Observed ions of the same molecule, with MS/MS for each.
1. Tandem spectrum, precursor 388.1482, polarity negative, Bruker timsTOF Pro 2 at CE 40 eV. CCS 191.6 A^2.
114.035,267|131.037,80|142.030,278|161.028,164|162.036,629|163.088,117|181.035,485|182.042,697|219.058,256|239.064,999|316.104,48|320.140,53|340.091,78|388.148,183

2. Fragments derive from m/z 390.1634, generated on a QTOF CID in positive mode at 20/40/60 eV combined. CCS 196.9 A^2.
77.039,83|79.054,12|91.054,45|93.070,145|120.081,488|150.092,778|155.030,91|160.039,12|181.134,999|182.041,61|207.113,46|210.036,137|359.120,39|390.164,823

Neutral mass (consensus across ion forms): 389.1555 from 388.1482 as [M-H]-, 389.1561 from 390.1634 as [M+H]+
1. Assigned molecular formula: C20H21F2N3O3
2. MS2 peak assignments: from the [M+H]+ precursor, 210.036 C10H6F2NO2+; 181.134 C10H17N2O+; 150.092 C9H12NO+; 120.081 C8H10N+; 77.039 C6H5+
3. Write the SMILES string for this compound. COc1c(C)cnc(CN(C)C(=O)c2cc3c(OC(F)F)cccc3[nH]2)c1C
